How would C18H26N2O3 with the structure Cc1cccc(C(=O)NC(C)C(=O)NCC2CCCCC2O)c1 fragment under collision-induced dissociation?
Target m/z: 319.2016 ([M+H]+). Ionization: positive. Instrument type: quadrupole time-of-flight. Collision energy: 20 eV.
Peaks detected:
HIGH, 30-100%	130.123 / 162.092 / 190.087
MID, 5-30%	95.086 / 112.113 / 119.050 / 301.192 / 319.202
CCS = 182.4
